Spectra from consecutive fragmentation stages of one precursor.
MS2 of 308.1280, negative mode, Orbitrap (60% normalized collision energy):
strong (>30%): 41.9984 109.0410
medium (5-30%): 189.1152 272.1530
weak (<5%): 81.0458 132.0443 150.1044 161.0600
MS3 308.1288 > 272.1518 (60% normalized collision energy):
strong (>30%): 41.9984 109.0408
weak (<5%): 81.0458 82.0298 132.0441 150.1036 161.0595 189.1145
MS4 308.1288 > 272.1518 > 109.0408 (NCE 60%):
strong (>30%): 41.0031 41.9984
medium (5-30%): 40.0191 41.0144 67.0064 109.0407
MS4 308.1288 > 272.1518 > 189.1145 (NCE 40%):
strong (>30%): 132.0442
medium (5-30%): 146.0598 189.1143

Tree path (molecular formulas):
C14H19ClN5O- -(ClH)-> C14H18N5O- -(C9H13N3)-> C5H5N2O-
Which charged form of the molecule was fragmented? [M+Cl]-. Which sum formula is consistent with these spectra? C14H19N5O. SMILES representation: C(Nc1cc(CC(C)C)ncn1)c1nc(C)cc(=O)[nH]1.
